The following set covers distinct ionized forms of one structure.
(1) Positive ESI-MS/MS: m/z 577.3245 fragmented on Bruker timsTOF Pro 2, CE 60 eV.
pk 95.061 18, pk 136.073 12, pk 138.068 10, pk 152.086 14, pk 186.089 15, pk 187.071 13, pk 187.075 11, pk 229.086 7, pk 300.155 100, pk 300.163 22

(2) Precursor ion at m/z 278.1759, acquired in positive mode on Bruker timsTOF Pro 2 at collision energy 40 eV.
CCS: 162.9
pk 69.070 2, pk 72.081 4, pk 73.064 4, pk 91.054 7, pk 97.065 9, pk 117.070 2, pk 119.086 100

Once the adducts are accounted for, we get 277.1676 from 577.3245 as [2M+Na]+; 277.1686 from 278.1759 as [M+H]+.
- Formula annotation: C16H23NO3
- Major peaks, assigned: from the [M+H]+ precursor, 119.086 C9H11+, 97.065 C6H9O+, 91.054 C7H7+, 73.064 C4H9O+, 72.081 C4H10N+
- Structure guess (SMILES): CCC(C)(CC(=O)O)NC(=O)Cc1cc(C)ccc1C
